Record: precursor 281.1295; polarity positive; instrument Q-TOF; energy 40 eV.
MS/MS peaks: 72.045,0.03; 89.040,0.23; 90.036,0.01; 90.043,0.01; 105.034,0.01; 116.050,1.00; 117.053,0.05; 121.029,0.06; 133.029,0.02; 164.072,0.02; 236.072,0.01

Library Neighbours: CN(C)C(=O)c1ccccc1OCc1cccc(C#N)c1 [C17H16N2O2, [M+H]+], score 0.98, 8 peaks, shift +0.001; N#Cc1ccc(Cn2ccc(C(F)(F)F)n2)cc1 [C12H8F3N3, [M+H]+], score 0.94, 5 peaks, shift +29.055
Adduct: [M+H]+
Neutral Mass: 280.1212
Formula: C17H16N2O2
Fragments: 121.029 C7H5O2+; 116.050 C8H6N+; 89.040 C7H5+
Groups: amide; nitrile; benzene ring
Smiles: CN(C)C(=O)c1ccccc1OCc1ccc(C#N)cc1
